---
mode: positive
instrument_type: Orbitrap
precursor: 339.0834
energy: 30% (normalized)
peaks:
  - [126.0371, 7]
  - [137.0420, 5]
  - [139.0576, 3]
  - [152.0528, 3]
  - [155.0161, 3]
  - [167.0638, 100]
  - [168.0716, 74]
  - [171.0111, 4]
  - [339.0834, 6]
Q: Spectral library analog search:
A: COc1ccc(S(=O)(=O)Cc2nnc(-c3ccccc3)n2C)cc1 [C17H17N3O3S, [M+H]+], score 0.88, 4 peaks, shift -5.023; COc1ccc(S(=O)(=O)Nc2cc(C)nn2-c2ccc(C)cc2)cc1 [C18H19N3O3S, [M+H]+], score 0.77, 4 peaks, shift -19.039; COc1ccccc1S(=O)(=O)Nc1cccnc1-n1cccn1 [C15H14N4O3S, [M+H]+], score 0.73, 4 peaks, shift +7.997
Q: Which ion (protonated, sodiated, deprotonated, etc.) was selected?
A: [M+H]+
Q: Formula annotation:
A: C15H18N2O3S2
Q: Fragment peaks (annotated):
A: 168.0716 C8H12N2S+; 167.0638 C8H11N2S+; 126.0371 C6H8NS+
Q: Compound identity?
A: N'-[1-(5-ethyl-2-thienyl)ethylidene]-4-methoxybenzenesulfonohydrazide
Q: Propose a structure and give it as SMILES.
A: CCc1ccc(C(C)=NNS(=O)(=O)c2ccc(OC)cc2)s1
